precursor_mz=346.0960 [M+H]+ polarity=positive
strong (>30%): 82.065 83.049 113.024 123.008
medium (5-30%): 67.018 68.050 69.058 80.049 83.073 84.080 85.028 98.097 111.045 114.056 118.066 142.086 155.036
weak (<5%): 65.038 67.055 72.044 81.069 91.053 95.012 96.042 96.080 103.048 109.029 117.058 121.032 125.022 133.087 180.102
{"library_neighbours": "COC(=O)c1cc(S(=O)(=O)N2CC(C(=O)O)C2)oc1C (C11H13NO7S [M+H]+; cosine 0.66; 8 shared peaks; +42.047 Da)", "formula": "C14H19NO7S", "fragments": "123.008 C6H3O3+, 83.049 C5H7O+, 82.065 C5H8N+", "smiles": "COC(=O)c1cc(S(=O)(=O)N2CCC(CC(=O)O)CC2)oc1C", "name": "2-(1-{[4-(methoxycarbonyl)-5-methylfuran-2-yl]sulfonyl}piperidin-4-yl)acetic acid", "instrument": "Bruker timsTOF Pro 2", "collision_energy": "60 eV", "ccs": "178.2"}
